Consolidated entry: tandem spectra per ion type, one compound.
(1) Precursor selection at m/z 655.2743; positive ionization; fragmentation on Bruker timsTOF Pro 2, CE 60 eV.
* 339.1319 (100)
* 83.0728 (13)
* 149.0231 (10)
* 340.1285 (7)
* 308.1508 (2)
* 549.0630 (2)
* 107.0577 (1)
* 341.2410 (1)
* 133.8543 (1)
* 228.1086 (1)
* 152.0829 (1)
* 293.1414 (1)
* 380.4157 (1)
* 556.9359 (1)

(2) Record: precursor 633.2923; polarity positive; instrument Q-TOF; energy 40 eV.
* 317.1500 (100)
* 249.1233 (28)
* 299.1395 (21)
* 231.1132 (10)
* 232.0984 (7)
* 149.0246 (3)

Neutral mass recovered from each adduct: 316.1425 from 655.2743 as [2M+Na]+, 316.1425 from 633.2923 as [2M+H]+.
Which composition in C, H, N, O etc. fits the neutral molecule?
C17H20N2O4
Fragment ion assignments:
from the [2M+Na]+ precursor, 339.1319 C17H20N2NaO4+, 149.0231 C8H5O3+, 83.0728 C5H9N+
Connectivity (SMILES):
O=C(O)c1cccc(C(=O)N2CCC(NC(=O)C3CC3)CC2)c1
Compound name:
3-(4-cyclopropaneamidopiperidine-1-carbonyl)benzoic acid
